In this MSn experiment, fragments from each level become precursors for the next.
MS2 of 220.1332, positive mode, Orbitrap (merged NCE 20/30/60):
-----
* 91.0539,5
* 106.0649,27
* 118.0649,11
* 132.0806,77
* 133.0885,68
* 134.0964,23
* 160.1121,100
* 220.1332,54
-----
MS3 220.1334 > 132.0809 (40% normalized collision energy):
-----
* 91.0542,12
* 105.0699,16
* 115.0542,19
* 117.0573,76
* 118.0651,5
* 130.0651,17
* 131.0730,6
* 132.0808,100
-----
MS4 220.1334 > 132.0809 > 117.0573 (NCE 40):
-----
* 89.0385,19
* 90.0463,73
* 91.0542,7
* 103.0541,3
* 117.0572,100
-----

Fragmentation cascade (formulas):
C13H18NO2+ -(C4H8O2)-> C9H10N+ -(CH3)-> C8H7N+
How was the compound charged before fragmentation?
[M+H]+
Suggest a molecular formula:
C13H17NO2
Identify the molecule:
3-(1,2,3,4-tetrahydroquinolin-1-yl)butanoic acid
What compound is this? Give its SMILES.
CC(CC(=O)O)N1CCCc2ccccc21
